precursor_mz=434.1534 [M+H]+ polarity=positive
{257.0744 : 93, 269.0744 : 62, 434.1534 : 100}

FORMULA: C24H23N3O3S
FRAGMENTS: 269.0744 C15H13N2OS+; 257.0744 C14H13N2OS+
SMILES: CCN1C(=O)c2cccnc2Sc2cc(CNC(=O)COc3cccc(C)c3)ccc21
NAME: N-[(6-ETHYL-5-OXO-5,6-DIHYDROPYRIDO[2,3-B][1,5]BENZOTHIAZEPIN-9-YL)METHYL]-2-(3-METHYLPHENOXY)ACETAMIDE
INSTRUMENT: Orbitrap ID-X
COLLISION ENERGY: NCE 20
